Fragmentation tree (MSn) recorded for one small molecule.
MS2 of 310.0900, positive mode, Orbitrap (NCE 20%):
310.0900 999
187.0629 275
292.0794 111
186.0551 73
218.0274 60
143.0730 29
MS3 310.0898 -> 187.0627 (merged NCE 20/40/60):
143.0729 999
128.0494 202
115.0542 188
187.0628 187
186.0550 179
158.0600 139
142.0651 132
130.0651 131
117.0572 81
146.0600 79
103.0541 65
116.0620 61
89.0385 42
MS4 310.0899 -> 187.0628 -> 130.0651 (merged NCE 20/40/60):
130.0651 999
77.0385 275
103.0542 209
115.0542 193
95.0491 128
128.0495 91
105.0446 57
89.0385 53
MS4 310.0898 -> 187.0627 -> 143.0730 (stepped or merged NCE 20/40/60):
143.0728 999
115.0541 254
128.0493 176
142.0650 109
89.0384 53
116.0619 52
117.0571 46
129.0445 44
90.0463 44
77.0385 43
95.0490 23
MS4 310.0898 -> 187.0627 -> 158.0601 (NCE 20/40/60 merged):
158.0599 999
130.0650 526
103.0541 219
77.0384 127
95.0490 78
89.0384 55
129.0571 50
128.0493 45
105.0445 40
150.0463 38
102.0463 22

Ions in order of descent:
C18H16NO2S+ -(C7H7S)-> C11H9NO2+ -(C2HO2)-> C9H8N+
C18H16NO2S+ -(C7H7S)-> C11H9NO2+ -(CO2)-> C10H9N+
C18H16NO2S+ -(C7H7S)-> C11H9NO2+ -(CHO)-> C10H8NO+
Adduct	[M+H]+
Formula	C18H15NO2S
Smiles	Cc1ccc(SCc2nc3ccccc3cc2C(=O)O)cc1
Name	2-{[(4-methylphenyl)sulfanyl]methyl}-3-quinolinecarboxylic acid
